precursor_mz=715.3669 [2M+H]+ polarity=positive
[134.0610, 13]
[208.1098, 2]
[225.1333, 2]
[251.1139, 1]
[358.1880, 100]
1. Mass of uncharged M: 357.1801
2. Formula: C18H23N5O3
3. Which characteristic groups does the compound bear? amide; tertiary amine; pyridine; morpholine
4. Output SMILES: Cc1noc(C2CN(C3CN(C(=O)Cc4ccncc4C)C3)CCO2)n1
5. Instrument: Bruker timsTOF Pro 2
6. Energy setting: stepped 20/40/60 eV
7. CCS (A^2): 260.6
